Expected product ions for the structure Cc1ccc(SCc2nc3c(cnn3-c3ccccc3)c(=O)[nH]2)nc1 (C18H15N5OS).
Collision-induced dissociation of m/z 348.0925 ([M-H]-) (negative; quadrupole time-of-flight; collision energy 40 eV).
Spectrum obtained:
MEDIUM [5-30%] at m/z 141.0470,143.0621,168.0552,211.0626 [C11H7N4O-].
LARGE [above 30% of base peak] at m/z 184.0519,224.0709 [C12H8N4O-],256.0433 [C12H8N4OS-],314.1048.
